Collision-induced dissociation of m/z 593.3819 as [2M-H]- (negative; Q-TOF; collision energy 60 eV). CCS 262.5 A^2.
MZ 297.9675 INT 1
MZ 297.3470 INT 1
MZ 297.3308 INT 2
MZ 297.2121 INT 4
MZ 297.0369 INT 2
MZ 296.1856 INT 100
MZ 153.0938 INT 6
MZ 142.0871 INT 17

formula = C16H27NO4
precursor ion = C32H53N2O8-
rdbe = 4
smiles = COC1CCCC(CC(=O)NC2CCC(C(=O)O)CC2)C1
